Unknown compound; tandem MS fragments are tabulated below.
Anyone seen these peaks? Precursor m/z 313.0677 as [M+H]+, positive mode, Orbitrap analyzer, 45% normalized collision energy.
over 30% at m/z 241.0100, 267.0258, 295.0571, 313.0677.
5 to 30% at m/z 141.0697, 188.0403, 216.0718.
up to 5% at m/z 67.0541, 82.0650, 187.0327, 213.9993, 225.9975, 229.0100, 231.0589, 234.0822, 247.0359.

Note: [M+H]+ assumed; M = 313.0677 - 1.0073 = 312.0604 Da.
The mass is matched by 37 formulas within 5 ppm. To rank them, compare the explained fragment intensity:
C13H16N2O3S2 +0.6 ppm, 100%
C9H12F3N4O3P +1.6 ppm, 98%
C11H10F2N6OS -0.2 ppm, 97%
C7H15F3N2O6S +0.4 ppm, 96%
Scoring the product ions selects C13H16N2O3S2 (mass error +0.6 ppm, RDBE 7).
Explained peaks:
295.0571 C13H15N2O2S2+, loss of water (H2O)
267.0258 C11H11N2O2S2+, loss of C2H6O
247.0359 C12H11N2S2+, loss of CH6O3
241.0100 C9H9N2O2S2+, loss of C4H8O
216.0718 C12H12N2S+, loss of CH5O3S
Cleavage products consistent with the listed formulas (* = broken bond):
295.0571 *C1CCCN(c2nc3c(S(C)(=O)=O)cccc3s2)C1
216.0718 *c1cccc2sc(N3CCCC(*)C3)nc12
Spectrum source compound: CS(=O)(=O)c1cccc2sc(N3CCCC(O)C3)nc12, C13H16N2O3S2.
